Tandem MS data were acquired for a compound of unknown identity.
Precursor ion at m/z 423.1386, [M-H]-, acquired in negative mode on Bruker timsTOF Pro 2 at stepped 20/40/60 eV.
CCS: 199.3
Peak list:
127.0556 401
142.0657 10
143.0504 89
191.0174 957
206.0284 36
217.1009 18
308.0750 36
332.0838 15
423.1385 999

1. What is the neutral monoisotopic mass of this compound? 424.1457
2. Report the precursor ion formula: C23H23N2O4S-
3. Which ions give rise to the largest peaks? 308.0750 C18H14NO2S-; 206.0284 C10H8NO2S-; 191.0174 C10H7O2S-; 143.0504 C10H7O-; 127.0556 C10H7-
4. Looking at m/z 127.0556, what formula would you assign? C10H7-
5. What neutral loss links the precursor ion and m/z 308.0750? C5H9NO2
6. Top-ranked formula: C23H24N2O4S
7. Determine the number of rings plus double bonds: 13
8. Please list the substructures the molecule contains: amide; sulfonamide; benzene ring; morpholine
9. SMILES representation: O=C(C(Cc1ccccc1)NS(=O)(=O)c1ccc2ccccc2c1)N1CCOCC1
